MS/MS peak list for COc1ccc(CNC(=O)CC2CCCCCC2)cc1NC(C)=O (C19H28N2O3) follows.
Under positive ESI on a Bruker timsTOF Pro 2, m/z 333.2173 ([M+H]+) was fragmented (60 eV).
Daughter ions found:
5-30%	77.0385 [C6H5+], 93.0575 [C6H7N+], 94.0413 [C6H6O+], 105.0337 [C7H5O+], 109.0524 [C6H7NO+]
30-100%	121.0525 [C7H7NO+], 136.0762 [C8H10NO+], 146.0606 [C9H8NO+]
CCS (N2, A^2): 182.2
